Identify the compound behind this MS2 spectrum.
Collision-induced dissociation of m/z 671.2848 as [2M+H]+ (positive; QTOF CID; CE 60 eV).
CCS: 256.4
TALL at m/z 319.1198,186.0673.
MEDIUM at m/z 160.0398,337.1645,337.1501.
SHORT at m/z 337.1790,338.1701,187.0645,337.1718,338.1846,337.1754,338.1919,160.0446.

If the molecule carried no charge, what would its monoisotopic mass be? 335.1382. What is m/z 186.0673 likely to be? C10H8N3O+. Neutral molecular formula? C18H17N5O2. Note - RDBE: 13. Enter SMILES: O=C(Nc1cccc(C)c1C(N)=O)c1ccc(-c2ncn(C)n2)cc1. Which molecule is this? 2-methyl-6-[4-(1-methyl-1H-1,2,4-triazol-3-yl)benzamido]benzamide.
